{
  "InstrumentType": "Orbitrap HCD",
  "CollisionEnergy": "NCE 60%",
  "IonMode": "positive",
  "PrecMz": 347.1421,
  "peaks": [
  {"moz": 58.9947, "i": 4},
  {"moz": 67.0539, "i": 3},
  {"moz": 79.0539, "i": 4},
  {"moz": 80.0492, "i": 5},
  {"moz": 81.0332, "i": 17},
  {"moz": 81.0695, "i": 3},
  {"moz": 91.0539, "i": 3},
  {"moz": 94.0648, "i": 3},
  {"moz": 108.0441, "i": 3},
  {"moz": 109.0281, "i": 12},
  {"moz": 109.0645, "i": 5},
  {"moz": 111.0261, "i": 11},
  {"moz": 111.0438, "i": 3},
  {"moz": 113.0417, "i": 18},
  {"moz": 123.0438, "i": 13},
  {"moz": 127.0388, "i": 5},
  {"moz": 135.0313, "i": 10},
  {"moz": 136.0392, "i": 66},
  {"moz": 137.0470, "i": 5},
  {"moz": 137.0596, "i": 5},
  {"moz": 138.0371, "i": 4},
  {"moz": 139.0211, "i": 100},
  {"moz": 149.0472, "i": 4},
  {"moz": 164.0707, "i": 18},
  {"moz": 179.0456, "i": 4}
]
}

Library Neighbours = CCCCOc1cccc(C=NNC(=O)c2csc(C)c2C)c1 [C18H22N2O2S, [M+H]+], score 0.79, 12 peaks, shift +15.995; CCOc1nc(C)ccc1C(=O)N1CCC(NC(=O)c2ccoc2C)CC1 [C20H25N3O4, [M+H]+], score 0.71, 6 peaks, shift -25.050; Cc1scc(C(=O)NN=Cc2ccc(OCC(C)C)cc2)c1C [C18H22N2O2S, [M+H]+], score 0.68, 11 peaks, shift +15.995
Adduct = [M+H]+
Neutral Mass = 346.1351
Candidate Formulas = C18H22N2O3S (-0.8 ppm), C12H23N6O2PS (+2.1 ppm), C11H25ClFN4O3P (+3.3 ppm), C20H23ClO3 (+3.6 ppm), C15H23FN2O4S (-4.1 ppm); 39 CHNOPSFCl formulas within 5 ppm
Formula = C18H22N2O3S
Smiles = CCOc1ccc(C=NNC(=O)c2csc(C)c2C)c(OCC)c1
